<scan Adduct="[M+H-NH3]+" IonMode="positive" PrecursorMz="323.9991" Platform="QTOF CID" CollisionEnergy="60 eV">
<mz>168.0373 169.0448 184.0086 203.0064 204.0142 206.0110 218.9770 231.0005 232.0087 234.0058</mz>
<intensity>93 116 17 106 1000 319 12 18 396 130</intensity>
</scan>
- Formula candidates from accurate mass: C15H11Cl2FN2O2 (+0.6 ppm), C13H7ClF2N4O3 (+2.6 ppm), C13H16Cl2FO3P (-4.2 ppm), C16H11F3OS2 (-5.8 ppm), C11H7Cl2FN8 (+8.5 ppm); 133 CHNOPSFCl formulas within 10 ppm
- Anyone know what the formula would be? C15H11Cl2FN2O2
- What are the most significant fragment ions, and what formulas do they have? 204.0142 C12H6ClF+; 203.0064 C12H5ClF+; 169.0448 C12H6F+; 168.0373 C12H5F+
- Propose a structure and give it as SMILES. NC(=O)CNC(=O)c1ccc(F)cc1-c1ccc(Cl)c(Cl)c1
- Identified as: 2-({3',4'-dichloro-5-fluoro-[1,1'-biphenyl]-2-yl}formamido)acetamide
